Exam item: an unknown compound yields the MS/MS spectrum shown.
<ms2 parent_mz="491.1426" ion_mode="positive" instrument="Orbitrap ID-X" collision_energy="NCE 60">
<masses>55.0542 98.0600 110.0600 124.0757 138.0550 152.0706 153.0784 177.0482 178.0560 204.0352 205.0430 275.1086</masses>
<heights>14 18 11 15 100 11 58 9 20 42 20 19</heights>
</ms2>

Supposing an [M+H]+ ion, M works out to 491.1426 - 1.0073 = 490.1353 Da.
Got 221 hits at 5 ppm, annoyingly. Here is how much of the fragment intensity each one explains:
C16H23ClF4N6O5 -0.3 ppm, 100%
C19H27FN4O6S2 -0.6 ppm, 100%
C21H26Cl2F2N4O3 +0.7 ppm, 100%
C22H23F5N2O3S +0.8 ppm, 100%
C22H26N4O5S2 +1.8 ppm, 100%
Equal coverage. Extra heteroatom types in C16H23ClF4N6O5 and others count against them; C22H26N4O5S2 stands (+1.8 ppm, RDBE 12).
Peak-by-peak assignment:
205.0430 C10H9N2OS+, loss of C12H18N2O4S
178.0560 C9H10N2S+, loss of C13H17N2O5S
153.0784 C8H11NO2+, loss of C14H16N3O3S2
138.0550 C7H8NO2+, loss of C15H19N3O3S2
124.0757 C7H10NO+, loss of C15H17N3O4S2
98.0600 C5H8NO+, loss of C17H19N3O4S2
55.0542 C4H7+, loss of C18H20N4O5S2
The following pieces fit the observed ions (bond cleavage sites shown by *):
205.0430 *C(=O)c1sc(-c2cc(*)cn2C)nc1C
178.0560 *c1cc(-c2nc(C)c(*)s2)n(C)c1
153.0784 *Nc1ccc(OC)cc1OC
98.0600 *C(=O)N1CCCC1
Final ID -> COc1ccc(NS(=O)(=O)c2cc(-c3nc(C)c(C(=O)N4CCCC4)s3)n(C)c2)c(OC)c1 | C22H26N4O5S2
Which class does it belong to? Sulfanilides
